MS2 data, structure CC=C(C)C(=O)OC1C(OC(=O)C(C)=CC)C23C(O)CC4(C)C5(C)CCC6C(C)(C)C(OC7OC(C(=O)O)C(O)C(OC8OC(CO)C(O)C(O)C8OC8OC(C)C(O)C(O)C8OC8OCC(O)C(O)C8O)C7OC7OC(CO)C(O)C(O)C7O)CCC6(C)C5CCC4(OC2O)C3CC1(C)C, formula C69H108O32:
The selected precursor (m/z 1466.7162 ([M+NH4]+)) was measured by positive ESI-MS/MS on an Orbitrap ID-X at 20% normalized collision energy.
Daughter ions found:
163.0601:100 339.0925:44 309.1182:34 191.1792:28 145.0495:28 417.3172:22 85.0281:20 129.0549:20
